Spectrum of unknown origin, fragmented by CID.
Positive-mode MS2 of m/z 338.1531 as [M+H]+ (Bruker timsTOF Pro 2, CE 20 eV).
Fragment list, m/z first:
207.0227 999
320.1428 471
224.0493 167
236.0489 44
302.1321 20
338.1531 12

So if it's [M+H]+, the molecule itself is 338.1531 - 1.0073 = 337.1458 Da.
Accurate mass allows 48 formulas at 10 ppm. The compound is C16H23N3O3S (-0.6 ppm, 7 rings plus double bonds).
Fragment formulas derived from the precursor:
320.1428 C16H22N3O2S+, loss of water (H2O)
236.0489 C10H10N3O2S+, loss of C6H14O
224.0493 C9H10N3O2S+, loss of C7H14O
207.0227 C9H7N2O2S+, loss of C7H17NO
Substructures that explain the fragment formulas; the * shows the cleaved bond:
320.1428 *C(C)(CNC(=O)c1cnc2sc(C)c(C)n2c1=O)C(C)CC
236.0489 *CNC(=O)c1cnc2sc(C)c(C)n2c1=O
224.0493 *NC(=O)c1cnc2sc(C)c(C)n2c1=O
207.0227 *C(=O)c1cnc2sc(C)c(C)n2c1=O
Output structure CCC(C)C(C)(O)CNC(=O)c1cnc2sc(C)c(C)n2c1=O, formula C16H23N3O3S.
